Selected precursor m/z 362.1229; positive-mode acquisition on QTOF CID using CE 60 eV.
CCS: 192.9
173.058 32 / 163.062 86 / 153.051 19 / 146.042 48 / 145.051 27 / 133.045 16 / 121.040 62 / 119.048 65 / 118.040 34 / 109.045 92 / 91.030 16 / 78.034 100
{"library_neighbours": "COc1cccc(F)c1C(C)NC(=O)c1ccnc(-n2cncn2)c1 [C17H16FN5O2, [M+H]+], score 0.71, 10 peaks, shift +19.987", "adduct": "[M+H]+", "formula": "C17H14F3N5O", "smiles": "CC(NC(=O)c1ccc(-n2cncn2)nc1)(c1ccccc1)C(F)(F)F", "name": "6-(1H-1,2,4-triazol-1-yl)-N-(1,1,1-trifluoro-2-phenylpropan-2-yl)pyridine-3-carboxamide"}
